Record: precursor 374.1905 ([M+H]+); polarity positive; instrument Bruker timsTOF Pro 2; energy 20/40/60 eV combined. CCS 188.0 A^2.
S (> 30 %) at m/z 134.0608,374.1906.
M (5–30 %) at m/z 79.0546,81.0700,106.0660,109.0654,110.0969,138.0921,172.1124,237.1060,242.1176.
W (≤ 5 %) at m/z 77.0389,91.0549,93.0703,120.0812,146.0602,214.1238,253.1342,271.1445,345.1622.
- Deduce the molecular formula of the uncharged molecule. C20H27N3O2S
- Canonical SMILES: Cc1c(NC(=O)C2CC23CCNCC3)cccc1C(=O)N1CCSCC1
